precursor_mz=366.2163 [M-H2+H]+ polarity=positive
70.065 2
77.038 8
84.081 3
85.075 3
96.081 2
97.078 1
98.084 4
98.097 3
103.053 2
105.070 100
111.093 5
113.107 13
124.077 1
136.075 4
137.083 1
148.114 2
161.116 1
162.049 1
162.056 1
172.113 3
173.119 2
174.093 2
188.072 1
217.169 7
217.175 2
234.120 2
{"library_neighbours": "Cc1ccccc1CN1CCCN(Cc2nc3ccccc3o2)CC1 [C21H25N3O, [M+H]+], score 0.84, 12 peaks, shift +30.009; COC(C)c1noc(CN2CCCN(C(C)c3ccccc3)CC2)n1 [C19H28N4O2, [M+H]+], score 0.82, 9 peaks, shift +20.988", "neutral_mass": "367.2260", "formula": "C22H29N3O2", "fragments": "217.169 C14H21N2+; 136.075 C8H10NO+; 113.107 C6H13N2+; 111.093 C6H11N2+; 105.070 C8H9+; 98.084 C5H10N2+; 77.038 C6H5+", "smiles": "COc1cccc(NC(=O)CN2CCCN(Cc3ccccc3C)CC2)c1", "name": "N-(3-methoxyphenyl)-2-{4-[(2-methylphenyl)methyl]-1,4-diazepan-1-yl}acetamide", "instrument": "Bruker timsTOF Pro 2", "collision_energy": "40 eV", "ccs": "195.0"}
